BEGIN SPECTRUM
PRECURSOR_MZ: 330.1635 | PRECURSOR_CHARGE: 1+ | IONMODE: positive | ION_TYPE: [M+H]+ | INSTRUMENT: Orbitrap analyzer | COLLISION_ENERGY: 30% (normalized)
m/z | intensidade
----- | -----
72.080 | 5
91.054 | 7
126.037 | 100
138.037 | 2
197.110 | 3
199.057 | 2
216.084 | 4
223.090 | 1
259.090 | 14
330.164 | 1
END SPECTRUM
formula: C18H23N3OS
groups: tertiary amine; urea; benzene ring; pyrrolidine; thiophene
smiles: O=C(NCc1ccccc1)NCC(c1ccsc1)N1CCCC1
